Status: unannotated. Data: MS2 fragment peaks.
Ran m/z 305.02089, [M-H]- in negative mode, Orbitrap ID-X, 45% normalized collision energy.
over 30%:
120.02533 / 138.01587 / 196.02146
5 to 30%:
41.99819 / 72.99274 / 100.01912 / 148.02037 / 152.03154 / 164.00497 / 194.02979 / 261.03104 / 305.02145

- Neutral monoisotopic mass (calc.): 306.0275
- Composition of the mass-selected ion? C14H7F2N2O2S-
- Peak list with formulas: 261.03104 C13H7F2N2S-, 194.02979 C9H4F2N2O-, 164.00497 C7H4N2OS-, 138.01587 C7H2F2N-, 120.02533 C7H3FN-, 41.99819 CNO-
- What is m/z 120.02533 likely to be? C7H3FN-
- What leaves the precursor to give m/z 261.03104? CO2
- Hallmark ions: 41.99819 = cyanate
- What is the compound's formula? C14H8F2N2O2S
- What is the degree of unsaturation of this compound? 11
- Substructures: amide; benzene ring; thiophene; aryl fluoride
- Please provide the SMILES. O=C(Nc1cc(-c2ccsc2)no1)c1ccc(F)c(F)c1
